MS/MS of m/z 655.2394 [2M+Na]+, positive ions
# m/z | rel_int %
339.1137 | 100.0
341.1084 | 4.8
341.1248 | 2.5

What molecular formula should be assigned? C17H20N2O2S
MS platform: Bruker timsTOF Pro 2
Energy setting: 40 eV
Collision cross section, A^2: 246.4
